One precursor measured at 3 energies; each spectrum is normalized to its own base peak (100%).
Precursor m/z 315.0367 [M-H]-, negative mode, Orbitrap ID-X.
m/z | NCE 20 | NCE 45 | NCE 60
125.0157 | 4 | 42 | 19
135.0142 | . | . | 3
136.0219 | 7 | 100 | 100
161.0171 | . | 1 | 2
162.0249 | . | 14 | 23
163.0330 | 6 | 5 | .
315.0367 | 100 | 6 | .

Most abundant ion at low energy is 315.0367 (C16H12ClN2OS-); at high energy it is 136.0219 (C7H6NS-).
FRAGMENTS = 136.0219 C7H6NS-; 125.0157 C7H6Cl-
FORMULA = C16H13ClN2OS
SMILES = N#Cc1c(NC(=O)Cc2ccc(Cl)cc2)sc2c1CCC2
